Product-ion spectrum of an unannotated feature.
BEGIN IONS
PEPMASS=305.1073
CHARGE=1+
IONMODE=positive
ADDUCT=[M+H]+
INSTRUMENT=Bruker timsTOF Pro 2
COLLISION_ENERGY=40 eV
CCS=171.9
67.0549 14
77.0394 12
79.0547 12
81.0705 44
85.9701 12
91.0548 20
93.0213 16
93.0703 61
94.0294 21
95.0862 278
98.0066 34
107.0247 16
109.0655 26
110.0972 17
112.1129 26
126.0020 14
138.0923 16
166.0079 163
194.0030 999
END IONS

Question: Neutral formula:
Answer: C14H16N4O2S
Question: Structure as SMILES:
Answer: O=C(Nc1nnc(-c2ccco2)s1)N1CCC2(CCC2)C1
